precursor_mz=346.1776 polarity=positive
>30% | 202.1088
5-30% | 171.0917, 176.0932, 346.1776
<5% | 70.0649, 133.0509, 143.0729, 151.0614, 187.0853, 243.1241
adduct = [M+H]+
neutral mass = 345.1702
candidate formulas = C19H19N7 (+0.4 ppm), C11H23N9O2S (+2.3 ppm), C10H28ClN7O2S (-3.0 ppm), C9H25FN7O4P (+3.9 ppm); 27 CHNOPSFCl formulas within 5 ppm
formula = C19H19N7
groups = benzene ring; pyridine; piperazine; imidazole; pyrimidine
smiles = C1CN(c2ccnc3ccccc23)CCN1c1ncnc2ncn(C)c12
name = 4-[4-(7-methyl-7H-purin-6-yl)piperazin-1-yl]quinoline
instrument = Orbitrap ID-X
collision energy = NCE 45
